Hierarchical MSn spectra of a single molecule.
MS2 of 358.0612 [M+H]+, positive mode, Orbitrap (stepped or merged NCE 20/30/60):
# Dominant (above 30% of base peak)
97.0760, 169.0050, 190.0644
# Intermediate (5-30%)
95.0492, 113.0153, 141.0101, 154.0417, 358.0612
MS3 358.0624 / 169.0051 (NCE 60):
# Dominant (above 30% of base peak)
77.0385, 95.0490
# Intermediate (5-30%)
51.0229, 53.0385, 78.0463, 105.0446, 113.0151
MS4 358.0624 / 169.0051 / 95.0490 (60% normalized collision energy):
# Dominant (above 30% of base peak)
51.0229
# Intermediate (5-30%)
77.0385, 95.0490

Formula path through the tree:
C14H17ClN3O4S+, minus C6H11N3O2S gives C8H6ClO2+
formula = C14H16ClN3O4S
smiles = Cc1cnn(C)c1S(=O)(=O)N(C)C(C(=O)O)c1ccccc1Cl
